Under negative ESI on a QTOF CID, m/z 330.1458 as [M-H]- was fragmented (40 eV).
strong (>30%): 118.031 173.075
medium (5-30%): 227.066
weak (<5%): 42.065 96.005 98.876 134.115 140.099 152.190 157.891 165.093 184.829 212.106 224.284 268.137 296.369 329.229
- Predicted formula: C17H21N3O4
- Output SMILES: O(C)C1CCOCC1NC(=O)c1cc(-c2ccc(OC)cc2)n[nH]1
